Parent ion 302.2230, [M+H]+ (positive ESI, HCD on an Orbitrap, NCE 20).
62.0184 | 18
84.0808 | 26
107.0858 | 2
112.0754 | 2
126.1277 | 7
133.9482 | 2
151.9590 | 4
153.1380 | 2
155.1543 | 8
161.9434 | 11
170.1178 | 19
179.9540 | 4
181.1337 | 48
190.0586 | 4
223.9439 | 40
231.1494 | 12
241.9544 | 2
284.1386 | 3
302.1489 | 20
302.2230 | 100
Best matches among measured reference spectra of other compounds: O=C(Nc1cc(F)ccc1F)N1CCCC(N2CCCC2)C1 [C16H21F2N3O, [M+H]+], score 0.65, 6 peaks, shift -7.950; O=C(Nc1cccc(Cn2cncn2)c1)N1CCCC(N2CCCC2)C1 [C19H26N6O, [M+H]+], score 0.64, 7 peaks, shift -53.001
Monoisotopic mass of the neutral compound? 301.2154
What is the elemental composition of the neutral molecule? C18H27N3O
Fragmentation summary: 231.1494 C14H19N2O+, 181.1337 C10H17N2O+, 155.1543 C9H19N2+, 126.1277 C8H16N+, 84.0808 C5H10N+
Please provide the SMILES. Cc1ccc(C)c(NC(=O)N2CCCC(N3CCCC3)C2)c1
